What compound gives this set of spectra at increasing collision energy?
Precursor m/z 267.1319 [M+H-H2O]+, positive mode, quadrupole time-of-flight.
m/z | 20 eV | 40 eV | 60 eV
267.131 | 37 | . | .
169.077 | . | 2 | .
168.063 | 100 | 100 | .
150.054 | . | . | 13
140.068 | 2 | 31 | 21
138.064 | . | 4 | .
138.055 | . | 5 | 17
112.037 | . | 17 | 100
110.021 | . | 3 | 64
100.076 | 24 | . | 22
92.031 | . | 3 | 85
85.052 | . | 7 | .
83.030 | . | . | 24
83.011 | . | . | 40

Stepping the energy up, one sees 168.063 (C6H9F3NO+) lose its lead to 112.037 (C3H5F3N+).
Fragments: 168.063 C6H9F3NO+, 140.068 C5H9F3N+, 138.055 C7H8NO2+, 112.037 C3H5F3N+, 110.021 C3H3F3N+, 100.076 C5H10NO+, 92.031 C3H4F2N+, 83.011 C2H2F3+
Formula: C11H19F3N2O3
Smiles: CC(C)(O)CNC(=O)C1COCCN1CC(F)(F)F
Name: N-(2-hydroxy-2-methylpropyl)-4-(2,2,2-trifluoroethyl)morpholine-3-carboxamide
